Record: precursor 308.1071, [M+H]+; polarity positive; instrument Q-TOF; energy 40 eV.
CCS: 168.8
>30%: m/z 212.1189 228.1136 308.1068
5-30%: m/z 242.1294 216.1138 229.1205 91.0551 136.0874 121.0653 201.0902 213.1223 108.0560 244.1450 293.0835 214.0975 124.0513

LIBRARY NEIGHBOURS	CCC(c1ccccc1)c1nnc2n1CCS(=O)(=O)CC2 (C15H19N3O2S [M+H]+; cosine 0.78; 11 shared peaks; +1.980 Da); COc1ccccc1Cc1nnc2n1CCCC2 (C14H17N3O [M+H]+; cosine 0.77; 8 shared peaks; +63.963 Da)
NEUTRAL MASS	307.0991
CANDIDATE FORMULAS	C14H14F5NO (+0.9 ppm), C14H17N3O3S (+2.5 ppm), C12H14FN7S (-5.6 ppm), C8H17ClF3N5O2 (-8.0 ppm); 45 CHNOPSFCl formulas within 10 ppm
FORMULA	C14H17N3O3S
PRECURSOR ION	C14H18N3O3S+
SMILES	COc1ccccc1Cc1nnc2n1CCS(=O)(=O)CC2
